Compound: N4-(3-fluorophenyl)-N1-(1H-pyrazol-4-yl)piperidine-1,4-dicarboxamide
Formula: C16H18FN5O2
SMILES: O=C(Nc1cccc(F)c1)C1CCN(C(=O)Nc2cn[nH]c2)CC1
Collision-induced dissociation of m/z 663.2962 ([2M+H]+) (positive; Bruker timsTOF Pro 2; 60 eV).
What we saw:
30-100%: 112.0760 [C6H10NO+] | 5-30%: 84.0812 [C5H10N+]; 138.0351 [C7H5FNO+]; 221.1080 [C12H14FN2O+]; 249.1036 [C13H14FN2O2+]
